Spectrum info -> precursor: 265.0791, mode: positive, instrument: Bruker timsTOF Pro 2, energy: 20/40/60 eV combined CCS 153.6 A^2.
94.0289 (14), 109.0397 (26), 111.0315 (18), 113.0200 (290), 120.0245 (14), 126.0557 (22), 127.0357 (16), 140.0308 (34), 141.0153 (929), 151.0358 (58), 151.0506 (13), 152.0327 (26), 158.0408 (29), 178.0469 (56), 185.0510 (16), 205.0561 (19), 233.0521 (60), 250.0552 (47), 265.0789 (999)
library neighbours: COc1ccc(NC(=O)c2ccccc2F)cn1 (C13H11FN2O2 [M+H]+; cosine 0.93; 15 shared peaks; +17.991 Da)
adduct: [M+H]+
formula: C13H10F2N2O2
precursor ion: C13H11F2N2O2+
smiles: COc1ccc(NC(=O)c2ccc(F)cc2F)cn1
